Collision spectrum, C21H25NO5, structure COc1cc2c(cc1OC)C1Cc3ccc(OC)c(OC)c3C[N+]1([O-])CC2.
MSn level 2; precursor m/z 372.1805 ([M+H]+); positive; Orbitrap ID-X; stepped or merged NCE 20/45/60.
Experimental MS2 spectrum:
s (above 30% of base peak): 149.0595 372.1801 | m (5-30%): 121.0646 150.0673 163.0752 164.0831 165.0909 181.0857 190.0861 191.0939 208.0967 354.1696
